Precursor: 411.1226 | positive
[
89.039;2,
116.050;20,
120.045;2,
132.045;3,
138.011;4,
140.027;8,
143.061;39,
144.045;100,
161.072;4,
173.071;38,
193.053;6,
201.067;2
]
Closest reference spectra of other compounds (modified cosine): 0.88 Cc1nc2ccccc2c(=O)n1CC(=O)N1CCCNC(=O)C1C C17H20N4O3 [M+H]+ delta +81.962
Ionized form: [M+H]+
Which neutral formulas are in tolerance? C15H23FN2O8S (-1.4 ppm), C21H19ClN4O3 (+1.8 ppm), C25H19N2O2P (-7.5 ppm), C19H18F4N4S (-8.6 ppm), C12H18F3N8O3P (-9.3 ppm); 217 CHNOPSFCl formulas within 10 ppm
Formula: C21H19ClN4O3
Label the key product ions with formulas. 173.071 C10H9N2O+; 144.045 C9H6NO+; 143.061 C9H7N2+; 140.027 C7H7ClN+; 116.050 C8H6N+
What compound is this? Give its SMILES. Cc1nc2ccccc2c(=O)n1CC(=O)NC1CCN(c2ccc(Cl)cc2)C1=O
Which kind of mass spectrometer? Bruker timsTOF Pro 2
CE: 60 eV
CCS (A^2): 197.1
